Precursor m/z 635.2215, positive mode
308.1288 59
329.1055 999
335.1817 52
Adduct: [2M+Na]+
Formula: C14H18N4O2S
Instrument: Bruker timsTOF Pro 2
Collision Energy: 20/40/60 eV combined
Ccs: 253.6
